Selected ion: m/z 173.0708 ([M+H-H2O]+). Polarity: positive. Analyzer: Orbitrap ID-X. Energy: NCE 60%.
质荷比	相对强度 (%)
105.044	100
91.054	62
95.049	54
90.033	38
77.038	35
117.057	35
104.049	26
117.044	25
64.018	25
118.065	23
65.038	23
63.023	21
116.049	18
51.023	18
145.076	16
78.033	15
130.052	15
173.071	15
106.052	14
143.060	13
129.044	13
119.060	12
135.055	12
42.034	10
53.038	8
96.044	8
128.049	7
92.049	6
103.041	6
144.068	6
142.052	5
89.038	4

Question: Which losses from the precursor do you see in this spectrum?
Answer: CO (carbon monoxide) to 145.076
Question: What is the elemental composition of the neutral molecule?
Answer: C10H10N2O2
Question: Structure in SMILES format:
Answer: Cc1cc(C)n2ccc(C(=O)O)c2n1
Question: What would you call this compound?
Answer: 2,4-dimethylpyrrolo[1,2-a]pyrimidine-8-carboxylic acid
